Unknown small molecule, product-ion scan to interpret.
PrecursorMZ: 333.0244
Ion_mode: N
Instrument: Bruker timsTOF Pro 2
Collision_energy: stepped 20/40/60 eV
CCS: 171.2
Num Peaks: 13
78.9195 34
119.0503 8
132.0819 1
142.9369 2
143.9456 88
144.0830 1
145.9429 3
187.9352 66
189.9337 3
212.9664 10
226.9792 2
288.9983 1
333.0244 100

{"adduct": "[M-H]-", "formula": "C15H15BrN2O2", "smiles": "O=C(c1cc(Br)c[nH]1)N1CCOC(c2ccccc2)C1", "name": "4-(4-bromo-1H-pyrrole-2-carbonyl)-2-phenylmorpholine"}
